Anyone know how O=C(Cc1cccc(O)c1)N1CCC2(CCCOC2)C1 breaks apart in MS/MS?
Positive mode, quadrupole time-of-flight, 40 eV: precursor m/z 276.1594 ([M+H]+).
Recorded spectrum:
# High (over 30%)
107.050 [C7H7O+]	142.124 [C8H16NO+]
# Mid (5 to 30%)
77.039 [C6H5+]	96.081 [C6H10N+]	124.113 [C8H14N+]
# Low (up to 5%)
79.055 [C6H7+]	95.087 [C7H11+]	125.097 [C8H13O+]	276.160 [C16H22NO3+]
